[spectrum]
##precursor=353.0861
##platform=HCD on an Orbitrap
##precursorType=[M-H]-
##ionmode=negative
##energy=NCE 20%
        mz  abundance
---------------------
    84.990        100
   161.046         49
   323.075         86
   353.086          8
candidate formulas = C14H24Cl2N2O2S (-0.5 ppm), C15H13F3N4O3 (-1.7 ppm), C11H22Cl2F2N2O4 (+2.6 ppm), C12H22N2O6S2 (+4.1 ppm), C10H16F6N4OS (-4.3 ppm); 61 CHNOPSFCl formulas within 5 ppm
formula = C15H13F3N4O3
smiles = Cc1noc2ncnc(NC(CO)c3ccccc3OC(F)(F)F)c12
